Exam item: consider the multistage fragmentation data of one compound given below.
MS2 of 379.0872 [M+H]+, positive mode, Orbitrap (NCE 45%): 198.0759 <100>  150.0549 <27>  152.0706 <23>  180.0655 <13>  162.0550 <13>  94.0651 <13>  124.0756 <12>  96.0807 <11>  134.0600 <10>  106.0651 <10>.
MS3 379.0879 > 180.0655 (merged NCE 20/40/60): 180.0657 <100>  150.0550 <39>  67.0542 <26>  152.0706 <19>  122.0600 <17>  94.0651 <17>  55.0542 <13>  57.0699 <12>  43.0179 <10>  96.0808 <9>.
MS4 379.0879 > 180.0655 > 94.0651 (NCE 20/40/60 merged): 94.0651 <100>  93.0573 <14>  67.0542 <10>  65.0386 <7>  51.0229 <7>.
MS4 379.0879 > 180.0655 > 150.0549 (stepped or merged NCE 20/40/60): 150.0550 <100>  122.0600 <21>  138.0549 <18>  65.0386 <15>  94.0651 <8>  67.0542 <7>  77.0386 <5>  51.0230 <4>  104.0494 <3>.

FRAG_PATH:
C18H20ClN2O3S+ -(C9H10ClNS)-> C9H10NO3+ -(C3H2O3)-> C6H8N+
C18H20ClN2O3S+ -(C9H10ClNS)-> C9H10NO3+ -(CH2O)-> C8H8NO2+
{"formula": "C18H19ClN2O3S", "smiles": "O=C(c1coc(C2CCOCC2)n1)N1CCCSc2ccc(Cl)cc21"}
